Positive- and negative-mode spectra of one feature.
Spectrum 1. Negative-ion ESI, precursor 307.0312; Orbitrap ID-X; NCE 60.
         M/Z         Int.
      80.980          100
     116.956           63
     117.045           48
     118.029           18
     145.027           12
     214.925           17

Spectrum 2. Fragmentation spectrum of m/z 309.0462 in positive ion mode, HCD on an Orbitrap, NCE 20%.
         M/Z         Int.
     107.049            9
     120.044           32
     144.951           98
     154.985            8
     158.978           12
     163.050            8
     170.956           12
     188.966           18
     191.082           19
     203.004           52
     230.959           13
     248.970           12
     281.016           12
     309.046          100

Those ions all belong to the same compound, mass 308.0385 from 307.0312 as [M-H]-; 308.0389 from 309.0462 as [M+H]+.
formula	C14H13ClN2O2S
fragments	from the [M+H]+ precursor, 281.016 C12H10ClN2O2S+, 191.082 C10H11N2O2+, 158.978 C5H4ClN2S+, 144.951 C5H2ClOS+, 120.044 C7H6NO+
smiles	CCOc1ccccc1C=NNC(=O)c1ccc(Cl)s1
